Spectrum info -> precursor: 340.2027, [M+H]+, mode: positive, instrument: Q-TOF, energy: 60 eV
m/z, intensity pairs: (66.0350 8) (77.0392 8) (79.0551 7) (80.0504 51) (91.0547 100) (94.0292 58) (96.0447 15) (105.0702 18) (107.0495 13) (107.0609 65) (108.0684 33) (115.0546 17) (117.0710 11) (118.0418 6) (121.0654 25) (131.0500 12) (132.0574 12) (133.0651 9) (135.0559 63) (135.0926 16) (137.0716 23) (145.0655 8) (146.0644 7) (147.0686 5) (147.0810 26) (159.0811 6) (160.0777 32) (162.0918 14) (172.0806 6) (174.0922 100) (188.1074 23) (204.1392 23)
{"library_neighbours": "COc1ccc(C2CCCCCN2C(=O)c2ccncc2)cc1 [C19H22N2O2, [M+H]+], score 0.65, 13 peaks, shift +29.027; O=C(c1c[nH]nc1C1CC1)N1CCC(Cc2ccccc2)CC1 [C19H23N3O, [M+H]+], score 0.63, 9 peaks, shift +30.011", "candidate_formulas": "C20H25N3O2 (+2.2 ppm), C18H30NO3P (-2.7 ppm), C10H23F2N9O2 (+3.4 ppm), C17H29ClF3N (+4.0 ppm), C16H31ClFNO3 (-6.6 ppm); 29 CHNOPSFCl formulas within 10 ppm", "formula": "C20H25N3O2", "smiles": "COc1ccccc1C1CCC(C)CN1C(=O)c1cnc(C)nc1C", "name": "5-[2-(2-methoxyphenyl)-5-methylpiperidine-1-carbonyl]-2,4-dimethylpyrimidine"}
